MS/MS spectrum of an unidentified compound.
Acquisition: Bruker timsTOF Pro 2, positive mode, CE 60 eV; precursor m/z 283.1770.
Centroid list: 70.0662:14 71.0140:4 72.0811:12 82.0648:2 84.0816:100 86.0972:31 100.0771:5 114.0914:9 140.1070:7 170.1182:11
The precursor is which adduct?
[M+H]+
Neutral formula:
C13H22N4O3
Groups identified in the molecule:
tertiary amine, aniline nitrogen, morpholine
Structure, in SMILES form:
CC1CN(Cc2nc(N(C)C)no2)CC2(CCOC2)O1
